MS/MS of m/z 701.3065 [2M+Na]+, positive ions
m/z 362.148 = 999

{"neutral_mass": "339.1583", "formula": "C19H21N3O3", "fragments": "362.148 C19H21N3NaO3+", "instrument": "Bruker timsTOF Pro 2", "collision_energy": "60 eV", "ccs": "253.9"}
